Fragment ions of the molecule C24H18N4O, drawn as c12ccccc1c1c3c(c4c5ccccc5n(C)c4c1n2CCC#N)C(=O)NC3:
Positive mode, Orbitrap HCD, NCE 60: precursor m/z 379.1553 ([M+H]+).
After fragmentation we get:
mz = [254.097, 268.101, 280.101, 281.108, 282.116, 283.124, 294.105, 295.123, 296.131, 309.104, 310.134, 319.123, 323.107, 324.116, 336.151, 338.130]
relInt = [19, 34, 15, 100, 36, 9, 14, 62, 33, 4, 6, 4, 18, 5, 21, 14]
assignment = ["", "C19H12N2+", "C20H12N2+", "C20H13N2+", "C20H14N2+", "C20H15N2+", "", "C21H15N2+", "C21H16N2+", "C21H13N2O+", "C21H16N3+", "C23H15N2+", "C21H13N3O+", "C21H14N3O+", "C23H18N3+", "C22H16N3O+"]
